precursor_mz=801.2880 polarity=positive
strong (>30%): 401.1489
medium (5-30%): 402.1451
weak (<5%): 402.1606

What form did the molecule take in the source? [2M+H]+. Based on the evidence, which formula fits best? C22H19F3N2O2. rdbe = 13. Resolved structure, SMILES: CN(Cc1ccc(C(=O)NCC(F)(F)F)cc1)C(=O)c1ccc2ccccc2c1. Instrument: Bruker timsTOF Pro 2. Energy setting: 40 eV. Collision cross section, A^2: 274.2.
